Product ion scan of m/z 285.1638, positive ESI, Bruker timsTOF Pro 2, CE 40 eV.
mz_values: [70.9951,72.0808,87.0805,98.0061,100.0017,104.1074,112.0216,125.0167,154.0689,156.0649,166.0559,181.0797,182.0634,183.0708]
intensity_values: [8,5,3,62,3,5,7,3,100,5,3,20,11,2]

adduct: [M+H]+
neutral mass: 284.1558
precursor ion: C14H25N2O2S+
fragments: 182.0634 C9H12NOS+; 181.0797 C9H13N2S+; 154.0689 C8H12NS+; 125.0167 C5H5N2S+; 104.1074 C5H14NO+; 98.0061 C4H4NS+; 72.0808 C4H10N+
formula: C14H24N2O2S
rdbe: 4
groups: amide, methoxy, thiazole
name: 2-(2-tert-butyl-1,3-thiazol-4-yl)-N-(1-methoxybutan-2-yl)acetamide
smiles: CCC(COC)NC(=O)Cc1csc(C(C)(C)C)n1
